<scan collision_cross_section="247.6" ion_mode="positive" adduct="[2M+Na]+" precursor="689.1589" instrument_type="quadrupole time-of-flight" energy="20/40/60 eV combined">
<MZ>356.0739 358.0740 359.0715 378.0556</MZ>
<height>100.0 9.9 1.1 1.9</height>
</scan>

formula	C14H17F2NO4S
fragments	356.0739 C14H17F2NNaO4S+
